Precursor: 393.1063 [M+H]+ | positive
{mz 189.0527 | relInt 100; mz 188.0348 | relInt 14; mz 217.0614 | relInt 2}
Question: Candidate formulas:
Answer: C19H15F3N2O4 (+1.6 ppm), C13H26ClO9P (-3.2 ppm), C14H18F2N4O5S (+6.2 ppm), C18H21N2O4PS (+7.8 ppm); 186 CHNOPSFCl formulas within 10 ppm
Question: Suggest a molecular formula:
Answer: C19H15F3N2O4
Question: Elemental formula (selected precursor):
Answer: C19H16F3N2O4+
Question: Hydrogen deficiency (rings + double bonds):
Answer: 12
Question: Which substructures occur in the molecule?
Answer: amide, imide, benzene ring, trifluoromethyl
Question: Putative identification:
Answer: 2-methyl-1,3-dioxo-N-{[4-(2,2,2-trifluoroethoxy)phenyl]methyl}-2,3-dihydro-1H-isoindole-5-carboxamide
Question: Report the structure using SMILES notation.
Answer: CN1C(=O)c2ccc(C(=O)NCc3ccc(OCC(F)(F)F)cc3)cc2C1=O
Question: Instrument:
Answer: Bruker timsTOF Pro 2
Question: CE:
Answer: 20 eV
Question: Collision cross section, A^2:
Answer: 198.6
